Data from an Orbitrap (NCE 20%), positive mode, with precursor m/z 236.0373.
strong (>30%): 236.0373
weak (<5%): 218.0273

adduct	[M+H]+
candidate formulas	C11H9NO3S (-1.2 ppm), C5H8F3NO6 (-1.5 ppm), C6H10ClN5OS (+2.4 ppm); 8 CHNOPSFCl formulas within 5 ppm
formula	C11H9NO3S
precursor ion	C11H10NO3S+
rdbe	8
smiles	COc1ccccc1-c1nc(C(=O)O)cs1
